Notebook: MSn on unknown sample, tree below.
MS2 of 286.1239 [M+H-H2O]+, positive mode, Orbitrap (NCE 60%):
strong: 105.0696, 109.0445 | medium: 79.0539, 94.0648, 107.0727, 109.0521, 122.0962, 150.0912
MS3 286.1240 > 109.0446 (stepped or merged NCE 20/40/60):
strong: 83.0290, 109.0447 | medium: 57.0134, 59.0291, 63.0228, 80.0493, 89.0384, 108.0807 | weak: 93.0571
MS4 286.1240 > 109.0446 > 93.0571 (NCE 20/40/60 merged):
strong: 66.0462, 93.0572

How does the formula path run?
C17H17FNO2+ -(C10H11NO2)-> C7H6F+
1. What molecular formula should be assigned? C17H18FNO3
2. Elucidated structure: O=C(Cc1ccc(F)cc1)NCC(O)(c1ccco1)C1CC1
